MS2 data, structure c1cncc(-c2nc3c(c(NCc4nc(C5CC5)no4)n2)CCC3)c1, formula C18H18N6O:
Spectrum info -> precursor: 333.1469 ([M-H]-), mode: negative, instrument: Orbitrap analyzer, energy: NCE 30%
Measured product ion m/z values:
Peak m/z	height [%]	label
41.9981	100
211.0991	26	C12H11N4-
239.0936	2	C13H11N4O-
266.1057	6
333.1485	2	C18H17N6O-
